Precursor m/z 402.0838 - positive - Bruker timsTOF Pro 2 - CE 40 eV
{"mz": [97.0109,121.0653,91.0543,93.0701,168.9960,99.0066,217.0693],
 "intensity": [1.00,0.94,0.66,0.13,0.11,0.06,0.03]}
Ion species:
[M+H]+
Give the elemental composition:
C20H19NO4S2
What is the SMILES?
COC(=O)c1ccc(C(=O)N(Cc2cccs2)Cc2ccccc2OC)s1
